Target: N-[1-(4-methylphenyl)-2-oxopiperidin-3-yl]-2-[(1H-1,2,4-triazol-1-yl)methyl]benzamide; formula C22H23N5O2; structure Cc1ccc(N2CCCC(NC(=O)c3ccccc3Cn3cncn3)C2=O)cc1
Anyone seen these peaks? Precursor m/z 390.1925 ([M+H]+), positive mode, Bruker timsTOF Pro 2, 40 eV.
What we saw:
120.082 3
159.056 7
160.113 100
186.069 46
188.108 5
321.161 29
